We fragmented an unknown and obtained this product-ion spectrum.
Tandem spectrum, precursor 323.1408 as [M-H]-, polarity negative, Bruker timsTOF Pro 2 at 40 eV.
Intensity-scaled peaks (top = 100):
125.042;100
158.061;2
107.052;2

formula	C16H21FN2O4
smiles	Cc1ccc(F)c(OCC(=O)N2CCCC(O)(CC(N)=O)C2)c1
